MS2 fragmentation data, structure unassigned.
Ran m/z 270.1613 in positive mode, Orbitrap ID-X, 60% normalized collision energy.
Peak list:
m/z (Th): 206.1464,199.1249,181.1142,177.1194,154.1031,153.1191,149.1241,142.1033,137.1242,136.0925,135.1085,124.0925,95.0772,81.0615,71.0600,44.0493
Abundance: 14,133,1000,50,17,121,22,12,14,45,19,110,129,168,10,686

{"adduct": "[M+H-H2O]+", "formula": "C11H22BN3O5", "smiles": "CC(N)C(=O)N1CC(CCCB(O)O)C(N)(C(=O)O)C1", "name": "Numidargistat"}
